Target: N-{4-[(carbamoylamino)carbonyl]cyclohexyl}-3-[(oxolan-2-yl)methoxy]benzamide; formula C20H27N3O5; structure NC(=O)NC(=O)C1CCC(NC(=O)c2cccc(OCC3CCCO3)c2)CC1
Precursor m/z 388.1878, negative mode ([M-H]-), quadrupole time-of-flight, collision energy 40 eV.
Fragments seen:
mass/charge, Abund
149.0712, 2.4
177.0919, 7.2
177.0981, 2.7
220.0973, 24.1
243.1137, 2.1
327.1719, 100.0
345.1751, 4.0
345.1841, 8.4
346.1815, 4.1
